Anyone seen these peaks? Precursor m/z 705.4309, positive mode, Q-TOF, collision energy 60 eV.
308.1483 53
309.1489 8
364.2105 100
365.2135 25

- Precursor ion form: [2M+Na]+
- Based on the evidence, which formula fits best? C19H27N5O
- Compound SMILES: c1ccccc1CC1CN(C(=O)c2ncn(C(C)(C)C)n2)CCN1C
